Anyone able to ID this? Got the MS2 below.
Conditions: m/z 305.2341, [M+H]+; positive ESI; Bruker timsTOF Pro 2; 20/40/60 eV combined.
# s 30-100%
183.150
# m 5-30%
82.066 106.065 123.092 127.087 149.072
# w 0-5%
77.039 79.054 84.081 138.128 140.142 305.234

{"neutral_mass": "304.2263", "precursor_ion": "C17H29N4O+", "fragments": "183.150 C10H19N2O+; 149.072 C8H9N2O+; 127.087 C6H11N2O+; 123.092 C7H11N2+; 106.065 C7H8N+; 84.081 C5H10N+; 82.066 C5H8N+; 79.054 C6H7+", "formula": "C17H28N4O", "rdbe": "6", "groups": "tertiary amine; urea; pyridine; pyrrolidine", "smiles": "Cc1cccnc1CNC(=O)NCC1CCN(CC(C)C)C1"}
